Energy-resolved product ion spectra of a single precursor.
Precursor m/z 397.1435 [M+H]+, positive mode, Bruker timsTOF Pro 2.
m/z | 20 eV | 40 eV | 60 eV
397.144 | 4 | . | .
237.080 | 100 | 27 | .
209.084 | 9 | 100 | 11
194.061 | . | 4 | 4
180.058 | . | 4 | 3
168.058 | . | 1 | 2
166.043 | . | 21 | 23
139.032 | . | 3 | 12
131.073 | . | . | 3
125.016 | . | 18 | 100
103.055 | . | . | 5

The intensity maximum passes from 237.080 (C12H14ClN2O+) at low energy to 125.016 (C7H6Cl+) at high energy.
1. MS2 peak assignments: 237.080 C12H14ClN2O+, 209.084 C11H14ClN2+, 166.043 C9H9ClN+, 139.032 C8H8Cl+, 125.016 C7H6Cl+
2. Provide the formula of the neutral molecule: C21H21ClN4O2
3. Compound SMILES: O=C1CN(CCc2nc3ccccc3c(=O)[nH]2)CCN1Cc1ccc(Cl)cc1
